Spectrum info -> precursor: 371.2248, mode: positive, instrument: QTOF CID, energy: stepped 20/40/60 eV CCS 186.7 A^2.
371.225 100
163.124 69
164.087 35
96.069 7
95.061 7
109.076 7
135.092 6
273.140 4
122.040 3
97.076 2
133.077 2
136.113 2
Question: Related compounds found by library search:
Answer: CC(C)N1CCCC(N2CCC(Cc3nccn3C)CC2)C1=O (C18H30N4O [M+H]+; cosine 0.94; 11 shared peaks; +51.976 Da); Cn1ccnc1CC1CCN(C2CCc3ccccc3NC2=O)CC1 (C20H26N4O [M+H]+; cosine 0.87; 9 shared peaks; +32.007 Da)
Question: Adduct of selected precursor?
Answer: [M+H]+
Question: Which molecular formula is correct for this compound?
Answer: C21H27FN4O
Question: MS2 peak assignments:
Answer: 164.087 C10H11FN+, 163.124 C10H15N2+, 109.076 C6H9N2+, 96.069 C5H8N2+, 95.061 C5H7N2+
Question: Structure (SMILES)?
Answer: Cn1ccnc1CC1CCN(C2CCCN(c3cccc(F)c3)C2=O)CC1
